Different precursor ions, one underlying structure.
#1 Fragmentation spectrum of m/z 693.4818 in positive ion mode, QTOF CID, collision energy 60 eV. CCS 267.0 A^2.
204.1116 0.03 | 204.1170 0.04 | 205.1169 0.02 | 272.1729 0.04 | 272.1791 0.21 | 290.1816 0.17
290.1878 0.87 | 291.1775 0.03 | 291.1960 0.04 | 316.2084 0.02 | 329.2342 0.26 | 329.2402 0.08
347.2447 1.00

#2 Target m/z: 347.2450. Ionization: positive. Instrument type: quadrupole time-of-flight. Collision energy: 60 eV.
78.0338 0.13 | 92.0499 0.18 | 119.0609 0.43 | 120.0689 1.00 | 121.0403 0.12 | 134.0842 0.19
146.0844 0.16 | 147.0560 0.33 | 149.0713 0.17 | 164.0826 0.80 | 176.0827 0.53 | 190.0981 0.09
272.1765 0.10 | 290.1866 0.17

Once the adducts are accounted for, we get 346.2373 from 693.4818 as [2M+H]+; 346.2377 from 347.2450 as [M+H]+.
Assigned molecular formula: C19H30N4O2
Assigned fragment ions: from the [M+H]+ precursor, 176.0827 C9H10N3O+; 164.0826 C8H10N3O+; 147.0560 C8H7N2O+; 120.0689 C7H8N2+; 119.0609 C7H7N2+
Structure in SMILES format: CN1CCN(c2cc(C(=O)NCCC3CCCCC3O)ccn2)CC1
